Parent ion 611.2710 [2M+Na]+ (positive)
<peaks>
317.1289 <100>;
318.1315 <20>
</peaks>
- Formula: C15H22N2O2S
- Instrument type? Bruker timsTOF Pro 2
- Collision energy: 20 eV
- Collision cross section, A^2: 255.0
